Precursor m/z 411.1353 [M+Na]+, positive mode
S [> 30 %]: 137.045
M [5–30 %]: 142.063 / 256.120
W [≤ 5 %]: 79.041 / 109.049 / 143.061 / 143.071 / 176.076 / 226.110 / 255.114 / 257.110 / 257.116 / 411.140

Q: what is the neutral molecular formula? C20H24N2O4S. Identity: 4-methyl-N-(2-methylphenyl)-N-[2-(morpholin-4-yl)-2-oxoethyl]benzene-1-sulfonamide. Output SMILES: O=C(CN(c1ccccc1C)S(=O)(=O)c1ccc(C)cc1)N1CCOCC1. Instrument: Bruker timsTOF Pro 2. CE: 40 eV. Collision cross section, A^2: 194.3.
